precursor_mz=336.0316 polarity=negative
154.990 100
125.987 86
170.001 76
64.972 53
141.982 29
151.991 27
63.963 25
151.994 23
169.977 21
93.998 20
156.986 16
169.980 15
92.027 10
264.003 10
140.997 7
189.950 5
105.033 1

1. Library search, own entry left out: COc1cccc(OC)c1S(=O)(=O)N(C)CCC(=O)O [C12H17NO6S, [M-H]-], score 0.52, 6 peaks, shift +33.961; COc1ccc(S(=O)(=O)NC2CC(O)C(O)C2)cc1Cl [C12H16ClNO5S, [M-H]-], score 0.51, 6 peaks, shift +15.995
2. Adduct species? [M-H]-
3. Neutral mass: 337.0387
4. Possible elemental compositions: C12H16ClNO6S (+0.6 ppm), C12H9FN5O4P (+3.7 ppm), C9H7F4N7OS (+5.9 ppm), C17H9FN3O2P (-8.2 ppm), C14H9F6NS (+8.6 ppm); 105 CHNOPSFCl formulas within 10 ppm
5. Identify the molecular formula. C12H16ClNO6S
6. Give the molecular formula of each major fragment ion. 154.990 C7H4ClO2-, 64.972 HO2S-, 63.963 O2S-
7. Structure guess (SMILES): COc1cc(OC)c(S(=O)(=O)N(C)CCC(=O)O)cc1Cl
8. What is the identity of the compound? 3-(N-methyl-5-chloro-2,4-dimethoxybenzenesulfonamido)propanoic acid
9. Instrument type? Bruker timsTOF Pro 2
10. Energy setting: 60 eV
11. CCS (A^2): 167.4
